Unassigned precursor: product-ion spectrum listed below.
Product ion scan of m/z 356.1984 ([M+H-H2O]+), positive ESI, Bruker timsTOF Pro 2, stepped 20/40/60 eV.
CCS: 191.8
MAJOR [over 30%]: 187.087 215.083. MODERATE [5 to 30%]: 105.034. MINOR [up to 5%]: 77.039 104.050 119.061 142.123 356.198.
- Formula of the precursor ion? C20H26N3O3+
- What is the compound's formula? C20H27N3O4
- Resolved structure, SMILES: C(=O)(NCC1CCC(C(=O)N(C)C)O1)C1CCCN1C(=O)c1ccccc1
